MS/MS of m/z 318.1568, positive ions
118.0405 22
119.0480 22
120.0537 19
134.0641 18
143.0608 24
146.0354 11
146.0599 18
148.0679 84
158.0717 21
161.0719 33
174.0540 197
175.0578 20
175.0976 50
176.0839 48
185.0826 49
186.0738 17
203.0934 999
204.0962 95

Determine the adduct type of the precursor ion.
[M+H]+
Suggest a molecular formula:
C15H19N5O3
MS2 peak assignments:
203.0934 C10H11N4O+; 185.0826 C10H9N4+; 175.0976 C9H11N4+
Inferred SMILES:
CCC(NC(=O)c1ccc2nncn2c1)C(=O)N1CCOCC1
Instrument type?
Bruker timsTOF Pro 2
Which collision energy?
40 eV
Collision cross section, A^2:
185.5
